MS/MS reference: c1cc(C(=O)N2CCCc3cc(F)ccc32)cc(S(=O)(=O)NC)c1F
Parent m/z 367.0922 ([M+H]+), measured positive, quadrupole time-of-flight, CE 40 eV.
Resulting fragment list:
mass/charge	RA
122.017	0.104
140.051	0.037
150.072	0.030
186.987	0.081
188.019	0.029
196.007	0.094
216.013	1.000
218.009	0.072
218.042	0.070
244.055	0.021
246.073	0.465
272.089	0.047
